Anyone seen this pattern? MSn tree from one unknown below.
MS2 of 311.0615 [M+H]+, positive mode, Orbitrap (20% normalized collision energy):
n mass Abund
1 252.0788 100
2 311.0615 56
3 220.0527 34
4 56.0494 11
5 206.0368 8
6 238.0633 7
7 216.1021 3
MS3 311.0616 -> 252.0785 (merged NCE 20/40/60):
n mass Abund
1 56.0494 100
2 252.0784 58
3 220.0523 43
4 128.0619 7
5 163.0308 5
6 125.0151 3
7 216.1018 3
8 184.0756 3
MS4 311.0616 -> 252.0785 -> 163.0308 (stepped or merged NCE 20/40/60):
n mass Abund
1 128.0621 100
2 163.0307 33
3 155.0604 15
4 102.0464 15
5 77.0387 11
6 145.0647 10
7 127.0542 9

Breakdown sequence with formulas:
C14H16ClN2O2S+ -(CHNS)-> C13H15ClNO2+ -(C3H7NO2)-> C10H8Cl+
Q: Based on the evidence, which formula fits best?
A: C14H15ClN2O2S
Q: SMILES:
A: COC(=O)C1=C(C)N(C)C(=S)NC1c1ccccc1Cl
